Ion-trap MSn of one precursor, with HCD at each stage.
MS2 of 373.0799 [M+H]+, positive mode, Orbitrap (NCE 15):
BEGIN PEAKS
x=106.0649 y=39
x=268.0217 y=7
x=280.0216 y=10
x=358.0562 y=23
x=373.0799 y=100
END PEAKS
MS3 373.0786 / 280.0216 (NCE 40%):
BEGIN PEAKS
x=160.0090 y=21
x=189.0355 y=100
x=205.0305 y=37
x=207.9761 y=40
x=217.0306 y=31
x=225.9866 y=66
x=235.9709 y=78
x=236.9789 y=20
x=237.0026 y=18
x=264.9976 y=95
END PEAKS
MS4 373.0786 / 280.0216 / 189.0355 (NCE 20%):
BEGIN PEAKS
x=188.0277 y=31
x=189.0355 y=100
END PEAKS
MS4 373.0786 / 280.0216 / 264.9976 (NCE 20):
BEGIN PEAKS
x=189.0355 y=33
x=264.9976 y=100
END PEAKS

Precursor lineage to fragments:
C17H17N4O2S2+, minus C6H7N gives C11H10N3O2S2+, minus C2H3O2S gives C9H7N3S+
C17H17N4O2S2+, minus C6H7N gives C11H10N3O2S2+, minus CH3 gives C10H7N3O2S2+
Formula: C17H16N4O2S2. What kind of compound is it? Organoheterocyclic compounds / Thienopyrroles. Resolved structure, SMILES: Cn1c2cc([S+](C)[O-])sc2c2cnn(Cc3cccc(N)c3)c(=O)c21.
